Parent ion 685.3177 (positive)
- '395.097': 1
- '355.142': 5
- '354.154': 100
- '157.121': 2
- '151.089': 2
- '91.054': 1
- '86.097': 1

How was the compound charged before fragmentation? [2M+Na]+. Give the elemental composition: C16H21N5O3. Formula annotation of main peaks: 354.154 C16H21N5NaO3+. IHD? 9. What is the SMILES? COc1nc(C)ccc1C(=O)N(C)CC1OCCC1c1ncn[nH]1. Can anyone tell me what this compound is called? 2-methoxy-N,6-dimethyl-N-{[(2S,3S)-3-(1H-1,2,4-triazol-5-yl)oxolan-2-yl]methyl}pyridine-3-carboxamide. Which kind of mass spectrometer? Bruker timsTOF Pro 2. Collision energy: 60 eV. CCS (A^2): 253.5.
